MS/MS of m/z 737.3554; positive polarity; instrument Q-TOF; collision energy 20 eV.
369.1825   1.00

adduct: [2M+H]+
formula: C21H24N2O4
fragments: 369.1825 C21H25N2O4+
